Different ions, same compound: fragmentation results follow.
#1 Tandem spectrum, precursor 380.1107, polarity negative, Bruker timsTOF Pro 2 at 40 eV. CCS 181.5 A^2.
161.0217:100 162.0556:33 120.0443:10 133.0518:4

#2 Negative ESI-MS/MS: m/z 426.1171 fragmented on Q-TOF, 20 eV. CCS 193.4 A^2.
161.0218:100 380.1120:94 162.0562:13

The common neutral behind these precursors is 381.1180 from 380.1107 as [M-H]-, 381.1189 from 426.1171 as [M+HCOO]-.
1. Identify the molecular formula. C19H18F3NO4
2. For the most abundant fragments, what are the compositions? from the [M-H]- precursor, 162.0556 C9H8NO2-, 161.0217 C7H4F3O-, 120.0443 C7H6NO-
3. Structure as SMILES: OC(COc1ccc2c(c1)NC(=O)CC2)COc1ccccc1C(F)(F)F
